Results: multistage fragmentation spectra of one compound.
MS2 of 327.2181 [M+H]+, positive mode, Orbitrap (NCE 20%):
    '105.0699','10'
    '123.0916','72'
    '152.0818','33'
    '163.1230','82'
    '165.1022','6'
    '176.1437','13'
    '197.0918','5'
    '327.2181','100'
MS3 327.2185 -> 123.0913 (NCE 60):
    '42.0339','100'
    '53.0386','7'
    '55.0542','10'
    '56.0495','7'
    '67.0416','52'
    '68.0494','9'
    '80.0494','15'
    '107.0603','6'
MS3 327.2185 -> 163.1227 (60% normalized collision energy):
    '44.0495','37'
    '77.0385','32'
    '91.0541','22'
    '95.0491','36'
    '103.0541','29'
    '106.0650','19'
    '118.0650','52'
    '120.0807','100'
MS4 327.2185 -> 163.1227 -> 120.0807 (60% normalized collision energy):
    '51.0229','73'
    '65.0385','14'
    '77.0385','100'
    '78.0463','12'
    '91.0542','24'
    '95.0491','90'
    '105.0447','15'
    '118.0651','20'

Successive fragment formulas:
C19H27N4O+ -(C12H16N2O)-> C7H11N2+
C19H27N4O+ -(C9H12N2O)-> C10H15N2+ -(C2H5N)-> C8H10N+
{"formula": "C19H26N4O", "smiles": "C(C)(CC(=O)N1CCN(c2ccccc2)CC1)c1c(C)n[nH]c1C"}
